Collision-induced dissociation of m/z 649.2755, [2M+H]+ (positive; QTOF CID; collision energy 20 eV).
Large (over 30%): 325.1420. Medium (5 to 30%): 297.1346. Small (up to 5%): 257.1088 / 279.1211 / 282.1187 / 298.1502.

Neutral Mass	324.1335
Formula	C16H16N6O2
Fragments	325.1420 C16H17N6O2+
Smiles	C(=O)(Nc1ccc(OC)c(-n2nnnc2C)c1)c1ccc(C)nc1
Name	N-[4-methoxy-3-(5-methyl-1H-1,2,3,4-tetrazol-1-yl)phenyl]-6-methylpyridine-3-carboxamide
